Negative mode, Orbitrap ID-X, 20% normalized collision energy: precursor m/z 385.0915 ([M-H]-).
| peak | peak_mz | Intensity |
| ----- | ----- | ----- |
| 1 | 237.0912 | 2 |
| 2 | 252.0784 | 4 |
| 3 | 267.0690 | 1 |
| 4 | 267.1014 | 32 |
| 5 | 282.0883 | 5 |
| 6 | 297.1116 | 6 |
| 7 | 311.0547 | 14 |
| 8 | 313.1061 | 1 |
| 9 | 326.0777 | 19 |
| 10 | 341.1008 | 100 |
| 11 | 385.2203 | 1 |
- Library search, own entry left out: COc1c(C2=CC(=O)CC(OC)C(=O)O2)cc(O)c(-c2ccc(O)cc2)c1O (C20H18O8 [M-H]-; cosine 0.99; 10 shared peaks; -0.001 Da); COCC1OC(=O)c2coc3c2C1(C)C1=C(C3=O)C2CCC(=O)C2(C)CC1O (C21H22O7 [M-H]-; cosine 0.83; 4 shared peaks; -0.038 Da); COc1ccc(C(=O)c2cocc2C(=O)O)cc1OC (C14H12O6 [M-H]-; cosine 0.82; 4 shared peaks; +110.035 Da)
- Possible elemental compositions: C17H10N10O2 (-0.1 ppm), C15H19ClN4O6 (-1.4 ppm), C18H20F2O5S (-3.0 ppm), C22H20F2S2 (+3.4 ppm), C20H18O8 (-3.6 ppm); 85 CHNOPSFCl formulas within 5 ppm
- State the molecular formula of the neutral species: C20H18O8
- What's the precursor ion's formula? C20H17O8-
- Deduced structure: c1cc(O)ccc1-c1cc(OC)c(C2=CC(=O)OC2CC(=O)O)c(O)c1OC
- Compound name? Terphenolide
